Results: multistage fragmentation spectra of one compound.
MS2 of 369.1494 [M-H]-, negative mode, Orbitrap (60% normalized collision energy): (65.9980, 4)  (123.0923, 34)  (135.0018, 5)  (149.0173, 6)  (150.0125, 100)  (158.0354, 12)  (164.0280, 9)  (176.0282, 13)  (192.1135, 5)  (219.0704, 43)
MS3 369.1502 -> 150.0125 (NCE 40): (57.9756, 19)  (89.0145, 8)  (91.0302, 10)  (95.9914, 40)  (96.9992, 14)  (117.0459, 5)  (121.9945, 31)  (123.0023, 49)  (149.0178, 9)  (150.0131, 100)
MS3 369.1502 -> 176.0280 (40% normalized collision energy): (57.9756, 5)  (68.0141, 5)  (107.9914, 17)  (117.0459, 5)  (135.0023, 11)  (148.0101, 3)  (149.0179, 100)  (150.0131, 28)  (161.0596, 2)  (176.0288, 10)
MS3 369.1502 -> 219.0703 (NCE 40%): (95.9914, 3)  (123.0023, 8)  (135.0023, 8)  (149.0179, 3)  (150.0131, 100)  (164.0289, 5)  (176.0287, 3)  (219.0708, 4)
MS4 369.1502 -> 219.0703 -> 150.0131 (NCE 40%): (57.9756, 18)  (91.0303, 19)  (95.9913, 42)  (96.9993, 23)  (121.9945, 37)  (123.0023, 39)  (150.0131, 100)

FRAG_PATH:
C18H21N6OS- -(C12H17N3O)-> C6H4N3S-
C18H21N6OS- -(C10H15N3O)-> C8H6N3S-
C18H21N6OS- -(C8H10N2O)-> C10H11N4S- -(C4H7N)-> C6H4N3S-
Candidate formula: C18H22N6OS
Q: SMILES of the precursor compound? CC(C)(C)c1[nH]ncc1C(=O)N1CCN(c2ncnc3sccc23)CC1
